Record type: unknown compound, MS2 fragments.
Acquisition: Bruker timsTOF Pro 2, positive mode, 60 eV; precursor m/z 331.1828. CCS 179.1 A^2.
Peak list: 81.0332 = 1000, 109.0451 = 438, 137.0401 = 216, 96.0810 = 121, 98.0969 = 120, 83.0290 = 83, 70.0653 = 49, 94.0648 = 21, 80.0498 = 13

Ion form [M+H]+; neutral M computed as 331.1828 - 1.0073 = 330.1755.
37 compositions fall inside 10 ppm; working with C19H23FN2O2 (+3.5 ppm; RDBE 9).
Top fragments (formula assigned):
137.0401 C8H6FO+, loss of C11H18N2O
109.0451 C7H6F+, loss of C12H18N2O2; fluorobenzyl
98.0969 C6H12N+, loss of C13H12FNO2
96.0810 C6H10N+, loss of C13H14FNO2
81.0332 C5H5O+, loss of C14H19FN2O
70.0653 C4H8N+, loss of C15H16FNO2
Explained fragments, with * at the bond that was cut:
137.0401 *C(=O)c1ccc(F)c(C)c1
109.0451 *c1ccc(F)c(C)c1
98.0969 *C1CCN(C)CC1
96.0810 *C1CCN(C)CC1
Final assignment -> 4-fluoro-N-[(furan-2-yl)methyl]-3-methyl-N-(1-methylpiperidin-4-yl)benzamide, C19H23FN2O2, Cc1cc(C(=O)N(Cc2ccco2)C2CCN(C)CC2)ccc1F
